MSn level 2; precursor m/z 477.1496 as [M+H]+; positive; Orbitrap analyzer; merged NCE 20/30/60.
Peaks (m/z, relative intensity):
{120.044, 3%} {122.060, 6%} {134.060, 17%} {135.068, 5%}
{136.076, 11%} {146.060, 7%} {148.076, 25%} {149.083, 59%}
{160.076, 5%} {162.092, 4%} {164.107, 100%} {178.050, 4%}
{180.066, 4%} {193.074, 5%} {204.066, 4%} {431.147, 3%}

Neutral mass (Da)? 476.1431
State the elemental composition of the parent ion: C22H25N2O10+
Interpreted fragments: 164.107 C10H14NO+, 149.083 C9H11NO+, 148.076 C9H10NO+
m/z 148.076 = C9H10NO+
MolecularFormula: C22H24N2O10
Determine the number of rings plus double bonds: 12
Assigned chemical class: Carboxylic acids and derivatives / Tetracarboxylic acids and derivatives
Annotated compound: BAPTA
Output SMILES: O=C(O)CN(CC(=O)O)c1ccccc1OCCOc1ccccc1N(CC(=O)O)CC(=O)O
